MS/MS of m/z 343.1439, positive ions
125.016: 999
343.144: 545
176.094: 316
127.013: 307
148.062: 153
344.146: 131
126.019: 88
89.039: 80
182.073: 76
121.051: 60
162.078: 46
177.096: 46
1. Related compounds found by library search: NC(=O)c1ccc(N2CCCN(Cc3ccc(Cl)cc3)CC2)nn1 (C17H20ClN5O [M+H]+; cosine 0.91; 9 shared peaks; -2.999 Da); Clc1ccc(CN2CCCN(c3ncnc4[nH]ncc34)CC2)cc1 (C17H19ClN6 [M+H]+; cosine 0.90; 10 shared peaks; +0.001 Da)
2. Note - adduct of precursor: [M+H]+
3. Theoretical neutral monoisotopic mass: 342.1360
4. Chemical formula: C17H19ClN6
5. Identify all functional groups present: tertiary amine; benzene ring; aryl chloride
6. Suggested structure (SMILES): Clc1ccc(CN2CCCN(c3nccn4cnnc34)CC2)cc1
7. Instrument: Bruker timsTOF Pro 2
8. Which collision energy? 20/40/60 eV combined
9. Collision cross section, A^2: 177.0
